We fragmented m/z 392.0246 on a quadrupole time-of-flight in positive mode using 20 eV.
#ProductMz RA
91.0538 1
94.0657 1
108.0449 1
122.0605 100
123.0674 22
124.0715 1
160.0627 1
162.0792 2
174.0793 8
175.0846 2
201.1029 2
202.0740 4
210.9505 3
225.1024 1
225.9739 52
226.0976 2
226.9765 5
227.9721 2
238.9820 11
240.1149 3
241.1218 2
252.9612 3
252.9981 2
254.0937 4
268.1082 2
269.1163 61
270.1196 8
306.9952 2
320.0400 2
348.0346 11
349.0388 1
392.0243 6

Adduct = [M+H]+
Formula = C16H14BrN3O4
Fragments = 269.1163 C15H15N3O2+, 238.9820 C9H8BrN2O+, 122.0605 C7H8NO+
Groups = methoxy, benzene ring, aryl bromide
Smiles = o1nc(-c2ccc(OC)c(Br)c2)n(Cc2cc(C3CC3)no2)c1=O
